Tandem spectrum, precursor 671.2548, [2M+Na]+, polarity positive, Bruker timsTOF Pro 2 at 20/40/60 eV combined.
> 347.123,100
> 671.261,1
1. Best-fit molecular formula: C16H16N6O2
